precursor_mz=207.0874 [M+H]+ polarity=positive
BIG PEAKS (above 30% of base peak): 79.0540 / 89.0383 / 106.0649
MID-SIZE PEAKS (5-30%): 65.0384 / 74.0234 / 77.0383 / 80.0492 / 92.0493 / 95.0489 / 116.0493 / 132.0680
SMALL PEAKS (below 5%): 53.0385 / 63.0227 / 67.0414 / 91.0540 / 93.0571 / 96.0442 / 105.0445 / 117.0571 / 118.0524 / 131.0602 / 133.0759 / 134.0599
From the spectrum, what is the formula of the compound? C9H10N4O2. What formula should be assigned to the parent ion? C9H11N4O2+. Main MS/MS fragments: 116.0493 C8H6N+; 89.0383 C7H5+; 79.0540 C6H7+; 77.0383 C6H5+; 74.0234 C2H4NO2+. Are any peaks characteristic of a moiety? 91.0540 = benzyl/tropylium, 77.0383 = phenyl. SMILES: [N+](=[N-])=Nc1ccc(CC(N)C(=O)O)cc1. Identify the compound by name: 4-Azido-L-phenylalanine. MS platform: Orbitrap ID-X. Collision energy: NCE 60.
